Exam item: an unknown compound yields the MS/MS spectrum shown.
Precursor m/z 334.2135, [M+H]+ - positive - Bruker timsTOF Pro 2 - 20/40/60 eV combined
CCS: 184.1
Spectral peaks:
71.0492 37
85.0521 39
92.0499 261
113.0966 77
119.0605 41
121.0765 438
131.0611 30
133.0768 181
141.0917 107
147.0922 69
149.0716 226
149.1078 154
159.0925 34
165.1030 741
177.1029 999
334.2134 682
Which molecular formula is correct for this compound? C18H27N3O3. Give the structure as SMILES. CCC1OCCCC1C(=O)NCc1cccnc1N1CCOCC1. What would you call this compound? 2-ethyl-N-{[2-(morpholin-4-yl)pyridin-3-yl]methyl}oxane-3-carboxamide.
